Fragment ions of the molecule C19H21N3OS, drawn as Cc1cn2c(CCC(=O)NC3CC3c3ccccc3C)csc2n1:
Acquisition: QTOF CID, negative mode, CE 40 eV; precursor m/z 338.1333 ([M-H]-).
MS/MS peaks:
  112.010[88]
  113.018[100]
  133.074[2]
  148.087[6]
  150.000[5]
  163.032[10] <C8H7N2S->
  165.047[3]
  165.051[13] <C8H9N2S->
Collision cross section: 188.6
